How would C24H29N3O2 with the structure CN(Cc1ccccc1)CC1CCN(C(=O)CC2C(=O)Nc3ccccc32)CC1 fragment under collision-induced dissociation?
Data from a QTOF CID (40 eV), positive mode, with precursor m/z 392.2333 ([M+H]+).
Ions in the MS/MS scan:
major (above 30% of base peak) at m/z 91.055 / 98.097 / 146.061.
moderate (5-30%) at m/z 128.050 / 236.108 / 300.172.
minor (below 5%) at m/z 96.081 / 110.097 / 132.045 / 208.112 / 258.138 / 392.233.
Ion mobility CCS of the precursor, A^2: 192.3
